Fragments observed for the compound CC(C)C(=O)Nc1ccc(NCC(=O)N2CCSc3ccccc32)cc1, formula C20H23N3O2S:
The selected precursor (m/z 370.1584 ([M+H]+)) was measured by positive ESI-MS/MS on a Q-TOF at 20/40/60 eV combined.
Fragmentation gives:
strong (> 30 %):
191.1193
medium (5–30 %):
122.0641 121.0767
weak (≤ 5 %):
370.1598 94.0657 93.0581
